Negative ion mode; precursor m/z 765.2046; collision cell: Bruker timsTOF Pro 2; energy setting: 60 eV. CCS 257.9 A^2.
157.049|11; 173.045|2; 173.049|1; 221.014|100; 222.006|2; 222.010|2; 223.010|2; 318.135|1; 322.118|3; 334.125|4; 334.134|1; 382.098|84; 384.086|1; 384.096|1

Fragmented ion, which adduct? [2M-H]-
Top-ranked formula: C18H17N5O3S
Annotate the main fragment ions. 382.098 C18H16N5O3S-
In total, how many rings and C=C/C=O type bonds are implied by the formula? 13
